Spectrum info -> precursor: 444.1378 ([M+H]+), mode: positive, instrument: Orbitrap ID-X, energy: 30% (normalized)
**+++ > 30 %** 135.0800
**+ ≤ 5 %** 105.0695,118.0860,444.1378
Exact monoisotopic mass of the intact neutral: 443.1304
Molecular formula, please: C25H21N3O3S
Elucidated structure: COc1ccc(CCn2c(-c3cccs3)nc3c(c(=O)c4ccccc4n3C)c2=O)cc1
